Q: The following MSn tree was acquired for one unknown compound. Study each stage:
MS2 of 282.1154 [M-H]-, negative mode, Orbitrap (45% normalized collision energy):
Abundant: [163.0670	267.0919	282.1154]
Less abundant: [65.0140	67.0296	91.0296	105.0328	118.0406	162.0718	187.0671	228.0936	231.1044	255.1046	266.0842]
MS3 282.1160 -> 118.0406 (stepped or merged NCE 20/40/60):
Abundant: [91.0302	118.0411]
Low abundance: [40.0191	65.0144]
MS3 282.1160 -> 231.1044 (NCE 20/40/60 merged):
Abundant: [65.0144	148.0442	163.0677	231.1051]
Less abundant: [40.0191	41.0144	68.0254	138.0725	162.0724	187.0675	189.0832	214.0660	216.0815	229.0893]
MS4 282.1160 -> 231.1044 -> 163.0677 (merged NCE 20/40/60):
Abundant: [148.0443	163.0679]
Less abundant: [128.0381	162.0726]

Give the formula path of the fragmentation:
C15H13FN5- -(C3HN)-> C12H12FN4-
- Predicted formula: C15H14FN5
- Deduced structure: CCc1cc(Nc2cc(-n3ccnc3)ncn2)ccc1F
